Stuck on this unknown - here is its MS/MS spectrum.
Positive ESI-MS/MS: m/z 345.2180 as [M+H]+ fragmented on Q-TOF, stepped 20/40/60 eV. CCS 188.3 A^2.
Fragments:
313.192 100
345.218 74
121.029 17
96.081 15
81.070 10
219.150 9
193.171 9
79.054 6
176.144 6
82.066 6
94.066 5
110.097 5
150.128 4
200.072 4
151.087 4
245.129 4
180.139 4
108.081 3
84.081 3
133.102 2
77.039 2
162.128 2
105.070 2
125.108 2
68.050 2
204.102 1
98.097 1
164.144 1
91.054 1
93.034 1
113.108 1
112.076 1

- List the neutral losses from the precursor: CH4O (methanol) to 313.192
- Which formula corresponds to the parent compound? C20H28N2O3
- Chemical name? 1'-[(1-methoxycyclopentyl)methyl]-4,5-dihydro-3H-spiro[1,4-benzoxazepine-2,4'-piperidin]-5-one
- Resolved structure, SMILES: COC1(CN2CCC3(CC2)CNC(=O)c2ccccc2O3)CCCC1
